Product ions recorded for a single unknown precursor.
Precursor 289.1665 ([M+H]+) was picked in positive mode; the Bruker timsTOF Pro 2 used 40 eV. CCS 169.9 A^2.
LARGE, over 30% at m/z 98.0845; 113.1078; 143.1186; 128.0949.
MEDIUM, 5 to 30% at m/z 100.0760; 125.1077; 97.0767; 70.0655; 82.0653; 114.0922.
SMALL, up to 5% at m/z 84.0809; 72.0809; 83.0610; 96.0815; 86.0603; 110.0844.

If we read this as [M+H]+, the neutral should be 289.1665 - 1.0073 = 288.1592 Da.
15 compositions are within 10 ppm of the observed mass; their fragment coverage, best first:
C12H21FN4O3 -1.9 ppm, 100%
C15H20N4O2 +2.1 ppm, 100%
C13H25N2O3P -3.7 ppm, 100%
C14H25ClN2O2 -4.3 ppm, 100%
Parsimony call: C15H20N4O2 (+2.1 ppm, RDBE 8) beats C12H21FN4O3, which covers the fragments equally but needs more heteroatom kinds.
Going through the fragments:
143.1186 C7H15N2O+, loss of C8H6N2O
128.0949 C6H12N2O+, loss of C9H9N2O
113.1078 C6H13N2+, loss of C9H8N2O2
100.0760 C5H10NO+, loss of C10H11N3O
98.0845 C5H10N2+, loss of C10H11N2O2
Matched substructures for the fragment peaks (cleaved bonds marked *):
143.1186 *CN1CCNC(CCO)C1
128.0949 *N1CCNC(CCO)C1
The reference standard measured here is 2-{4-[(3-phenyl-1,2,4-oxadiazol-5-yl)methyl]piperazin-2-yl}ethan-1-ol, C15H20N4O2, OCCC1CN(Cc2nc(-c3ccccc3)no2)CCN1.
